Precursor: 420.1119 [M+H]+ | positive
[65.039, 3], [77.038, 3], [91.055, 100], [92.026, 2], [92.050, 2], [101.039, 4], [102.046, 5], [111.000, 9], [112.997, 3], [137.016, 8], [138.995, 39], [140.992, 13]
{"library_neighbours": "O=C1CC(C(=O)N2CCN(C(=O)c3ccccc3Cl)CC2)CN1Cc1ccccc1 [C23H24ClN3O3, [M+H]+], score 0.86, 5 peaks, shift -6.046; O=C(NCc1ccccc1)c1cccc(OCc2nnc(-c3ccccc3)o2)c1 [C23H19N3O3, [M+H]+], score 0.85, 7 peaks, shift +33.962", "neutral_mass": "419.1037", "candidate_formulas": "C23H18ClN3O3 (+2.3 ppm), C16H15ClFN9O2 (+6.0 ppm), C11H22ClF4N3O7 (-8.6 ppm), C19H14ClN9O (+8.7 ppm); 206 CHNOPSFCl formulas within 10 ppm", "formula": "C23H18ClN3O3", "diagnostic_ions": "91.055 = benzyl/tropylium, 77.038 = phenyl", "smiles": "c1cc(-c2nnc(COc3cccc(C(=O)NCc4ccccc4)c3)o2)ccc1Cl", "instrument": "Bruker timsTOF Pro 2", "collision_energy": "60 eV", "ccs": "206.0"}
